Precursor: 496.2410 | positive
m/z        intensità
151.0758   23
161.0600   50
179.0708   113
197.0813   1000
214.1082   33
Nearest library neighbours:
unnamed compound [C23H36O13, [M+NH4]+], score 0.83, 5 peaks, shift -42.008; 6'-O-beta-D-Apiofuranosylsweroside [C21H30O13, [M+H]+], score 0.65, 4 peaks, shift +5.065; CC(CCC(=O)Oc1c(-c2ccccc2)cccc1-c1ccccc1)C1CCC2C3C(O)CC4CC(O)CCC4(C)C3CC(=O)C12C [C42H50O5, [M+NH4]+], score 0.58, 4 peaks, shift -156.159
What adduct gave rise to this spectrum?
[M+NH4]+
Candidate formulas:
C20H33ClF2N6OS (-4.5 ppm), C21H34O12 (+4.5 ppm), C21H39ClF3O2PS (+4.8 ppm); 131 CHNOPSFCl formulas within 5 ppm
Formula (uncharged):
C21H34O12
Molecular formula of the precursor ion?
C21H38NO12+
Assign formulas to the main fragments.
197.0813 C10H13O4+, 179.0708 C10H11O3+, 161.0600 C10H9O2+
Compound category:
Lipids and lipid-like molecules > Prenol lipids > Terpene glycosides
Name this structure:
Kanokoside B
Best-matching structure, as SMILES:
CC(C)CC(=O)OC1OC=C(COC2OC(CO)C(O)C(O)C2O)C2CC(O)C(O)(CO)C12
What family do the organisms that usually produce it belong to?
Adoxaceae
MS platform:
Orbitrap ID-X
Collision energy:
NCE 20%
